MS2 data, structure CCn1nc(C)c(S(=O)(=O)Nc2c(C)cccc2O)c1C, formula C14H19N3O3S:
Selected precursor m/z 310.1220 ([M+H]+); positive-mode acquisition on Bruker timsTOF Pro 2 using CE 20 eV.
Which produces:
Ion m/z   int       annotation
122.061   9.4       C7H8NO+
123.069   5.9       C7H9NO+
124.100   4.8       C7H12N2+
125.108   2.8       C7H13N2+
187.054   9.1       C7H11N2O2S+
189.070   100.0     C7H13N2O2S+
310.123   73.2      C14H20N3O3S+
Ion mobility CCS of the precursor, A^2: 166.2
